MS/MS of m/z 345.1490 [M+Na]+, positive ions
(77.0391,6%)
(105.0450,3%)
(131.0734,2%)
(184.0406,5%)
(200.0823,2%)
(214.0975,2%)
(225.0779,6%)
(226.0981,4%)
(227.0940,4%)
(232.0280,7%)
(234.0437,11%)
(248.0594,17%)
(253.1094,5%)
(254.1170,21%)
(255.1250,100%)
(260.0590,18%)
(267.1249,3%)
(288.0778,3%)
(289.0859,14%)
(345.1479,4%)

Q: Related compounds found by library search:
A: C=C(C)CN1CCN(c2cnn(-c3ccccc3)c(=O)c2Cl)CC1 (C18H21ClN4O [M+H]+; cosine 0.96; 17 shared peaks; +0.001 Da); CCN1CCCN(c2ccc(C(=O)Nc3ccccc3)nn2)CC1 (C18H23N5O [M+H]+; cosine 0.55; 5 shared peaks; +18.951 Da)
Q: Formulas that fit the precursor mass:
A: C16H28F2S2 (-0.8 ppm), C11H20F6N4 (+1.7 ppm), C16H20F2N4O (-2.3 ppm), C16H25F3OS (+6.1 ppm), C13H23F5O3 (+9.4 ppm); 33 CHNOPSFCl formulas within 10 ppm
Q: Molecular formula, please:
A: C16H20F2N4O
Q: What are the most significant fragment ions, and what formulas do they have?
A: 267.1249 C15H15N4O+, 255.1250 C14H15N4O+, 254.1170 C14H14N4O+, 253.1094 C14H13N4O+, 227.0940 C12H11N4O+, 226.0981 C13H12N3O+, 77.0391 C6H5+
Q: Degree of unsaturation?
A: 8
Q: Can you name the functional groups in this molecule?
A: amide; tertiary amine; pyridine; piperidine; imidazole
Q: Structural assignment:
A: Cc1ccn2cc(C(=O)NC3CCN(CC(F)F)CC3)nc2c1
Q: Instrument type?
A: Bruker timsTOF Pro 2
Q: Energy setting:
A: 40 eV
Q: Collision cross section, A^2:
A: 189.8
